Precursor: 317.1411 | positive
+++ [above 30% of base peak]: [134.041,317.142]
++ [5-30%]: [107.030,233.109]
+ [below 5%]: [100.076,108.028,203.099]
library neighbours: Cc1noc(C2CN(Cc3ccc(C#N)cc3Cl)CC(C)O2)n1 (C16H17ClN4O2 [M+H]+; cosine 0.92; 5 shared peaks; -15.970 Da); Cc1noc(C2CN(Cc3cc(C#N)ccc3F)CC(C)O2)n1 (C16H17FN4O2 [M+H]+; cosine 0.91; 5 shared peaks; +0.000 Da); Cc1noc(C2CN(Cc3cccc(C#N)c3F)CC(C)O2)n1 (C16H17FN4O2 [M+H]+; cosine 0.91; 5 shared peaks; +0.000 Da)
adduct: [M+H]+
neutral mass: 316.1336
formula: C16H17FN4O2
diagnostic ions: 100.076 = methylene-morpholinium
rdbe: 10
smiles: Cc1noc(C2CN(Cc3ccc(F)c(C#N)c3)CC(C)O2)n1
name: 2-fluoro-5-{[(2R,6R)-2-methyl-6-(3-methyl-1,2,4-oxadiazol-5-yl)morpholin-4-yl]methyl}benzonitrile
instrument: Bruker timsTOF Pro 2
collision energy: stepped 20/40/60 eV
ccs: 183.4
